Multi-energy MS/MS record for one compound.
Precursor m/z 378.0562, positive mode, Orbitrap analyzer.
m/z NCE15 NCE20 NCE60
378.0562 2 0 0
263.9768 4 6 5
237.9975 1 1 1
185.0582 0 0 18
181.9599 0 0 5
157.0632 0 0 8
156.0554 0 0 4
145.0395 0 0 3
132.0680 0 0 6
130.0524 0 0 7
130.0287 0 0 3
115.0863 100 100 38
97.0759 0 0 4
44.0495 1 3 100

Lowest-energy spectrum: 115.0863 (C5H11N2O+) on top. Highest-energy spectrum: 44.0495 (C2H6N+) on top.
Q: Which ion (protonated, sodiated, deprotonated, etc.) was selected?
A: [M+H]+
Q: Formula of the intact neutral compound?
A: C15H16BrN5O2
Q: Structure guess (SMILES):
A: CN1CCC(NC(=O)Nc2cnn(-c3ccccc3Br)c2)C1=O
